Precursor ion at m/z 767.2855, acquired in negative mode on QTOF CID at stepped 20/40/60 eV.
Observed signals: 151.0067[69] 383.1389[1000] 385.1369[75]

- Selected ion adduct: [2M-H]-
- Composition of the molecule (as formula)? C19H21ClN6O
- Can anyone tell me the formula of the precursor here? C38H41Cl2N12O2-
- Annotate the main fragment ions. 383.1389 C19H20ClN6O-; 151.0067 C7H4ClN2-
- What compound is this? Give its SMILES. CN1CCN(c2cc(CNC(=O)c3n[nH]c4ccc(Cl)cc34)ccn2)CC1
